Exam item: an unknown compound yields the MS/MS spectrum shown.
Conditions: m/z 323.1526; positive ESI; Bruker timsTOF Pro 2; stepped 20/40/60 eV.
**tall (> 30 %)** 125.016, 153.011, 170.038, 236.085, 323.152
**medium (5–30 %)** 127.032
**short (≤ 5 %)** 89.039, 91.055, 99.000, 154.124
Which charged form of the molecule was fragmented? [M+H]+
Uncharged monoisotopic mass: 322.1448
Neutral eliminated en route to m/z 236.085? C4H9NO
Neutral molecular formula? C17H23ClN2O2
Please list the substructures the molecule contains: amide; alcohol; tertiary amine; benzene ring; pyrrolidine; aryl chloride
Output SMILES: Cc1cc(Cl)ccc1C(=O)NC1CCCC1N1CCC(O)C1
